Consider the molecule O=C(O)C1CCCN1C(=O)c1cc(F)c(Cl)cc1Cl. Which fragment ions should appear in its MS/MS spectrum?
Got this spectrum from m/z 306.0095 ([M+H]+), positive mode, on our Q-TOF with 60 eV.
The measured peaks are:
107.9772|0.03 / 126.9758|0.09 = C6HClF+ / 127.9830|0.24 = C6H2ClF+ /
142.9456|0.22 / 162.9518|1.00 = C6H2Cl2F+ / 190.9535|0.61 /
191.9500|0.02
